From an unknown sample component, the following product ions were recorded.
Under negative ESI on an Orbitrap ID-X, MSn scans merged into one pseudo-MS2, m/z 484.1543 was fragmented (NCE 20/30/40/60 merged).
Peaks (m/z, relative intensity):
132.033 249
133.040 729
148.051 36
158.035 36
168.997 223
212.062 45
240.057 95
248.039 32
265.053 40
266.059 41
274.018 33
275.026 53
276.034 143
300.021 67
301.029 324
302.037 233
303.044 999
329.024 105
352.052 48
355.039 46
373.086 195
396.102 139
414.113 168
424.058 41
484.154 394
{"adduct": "[M-H]-", "formula": "C24H25ClFN5O3", "smiles": "CN(C)CC=CC(=O)Nc1cc2c(Nc3ccc(F)c(Cl)c3)ncnc2cc1OC1CCOC1", "name": "Afatinib"}
